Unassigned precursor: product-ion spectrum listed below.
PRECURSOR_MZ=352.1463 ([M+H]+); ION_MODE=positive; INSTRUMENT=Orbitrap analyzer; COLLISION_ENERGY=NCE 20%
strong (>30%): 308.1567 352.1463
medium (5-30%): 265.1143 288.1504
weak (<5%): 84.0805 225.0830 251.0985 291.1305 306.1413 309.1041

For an [M+H]+ ion, the uncharged species has mass 352.1463 - 1.0073 = 351.1390 Da.
Taking C17H19F2N3O3 from the 33 candidates at 5 ppm (-1.2 ppm error, RDBE 9).
Fragment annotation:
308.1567 C16H20F2N3O+, loss of carbon dioxide (CO2)
288.1504 C16H19FN3O+, loss of CHFO2
265.1143 C14H15F2N2O+, loss of C3H5NO2
251.0985 C13H13F2N2O+, loss of C4H7NO2
Substructures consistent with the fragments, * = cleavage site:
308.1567 *c1cn(CC)c2c(F)c(N3CCNC(C)C3)c(F)cc2c1=O
The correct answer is lomefloxacin, C17H19F2N3O3, SMILES CCn1cc(C(=O)O)c(=O)c2cc(F)c(N3CCNC(C)C3)c(F)c21.
